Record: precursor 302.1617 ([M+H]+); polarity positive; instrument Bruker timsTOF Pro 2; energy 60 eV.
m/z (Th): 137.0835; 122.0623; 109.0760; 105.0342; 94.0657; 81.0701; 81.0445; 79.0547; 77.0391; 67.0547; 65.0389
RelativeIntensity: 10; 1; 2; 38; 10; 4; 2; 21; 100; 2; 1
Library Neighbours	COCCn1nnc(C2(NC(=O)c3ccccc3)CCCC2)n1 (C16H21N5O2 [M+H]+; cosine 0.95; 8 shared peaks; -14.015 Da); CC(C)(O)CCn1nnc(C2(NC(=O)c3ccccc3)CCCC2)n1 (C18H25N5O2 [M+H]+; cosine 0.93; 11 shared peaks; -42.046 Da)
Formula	C15H19N5O2
Precursor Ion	C15H20N5O2+
Fragments	137.0835 C6H9N4+, 105.0342 C7H5O+, 94.0657 C6H8N+, 79.0547 C6H7+, 77.0391 C6H5+
Smiles	O=C(NC1(c2nnn(CCO)n2)CCCC1)c1ccccc1
